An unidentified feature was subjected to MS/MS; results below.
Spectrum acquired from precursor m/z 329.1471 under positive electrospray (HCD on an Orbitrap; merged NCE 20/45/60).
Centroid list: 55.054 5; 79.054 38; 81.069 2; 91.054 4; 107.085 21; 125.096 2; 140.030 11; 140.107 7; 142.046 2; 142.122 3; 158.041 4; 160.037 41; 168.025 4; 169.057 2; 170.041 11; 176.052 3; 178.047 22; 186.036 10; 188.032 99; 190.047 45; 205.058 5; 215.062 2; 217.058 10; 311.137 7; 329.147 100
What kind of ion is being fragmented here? [M+H]+
How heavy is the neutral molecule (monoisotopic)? 328.1399
What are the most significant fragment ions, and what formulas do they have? 190.047 C8H7F3NO+; 188.032 C8H5F3NO+; 160.037 C7H5F3N+
What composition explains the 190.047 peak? C8H7F3NO+
Molecular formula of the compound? C16H19F3N2O2
What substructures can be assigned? amide; alcohol; pyridine; pyrrolidine; trifluoromethyl
Compound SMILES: Cc1nc(C(F)(F)F)ccc1C(=O)N1CCC(O)C12CCCC2
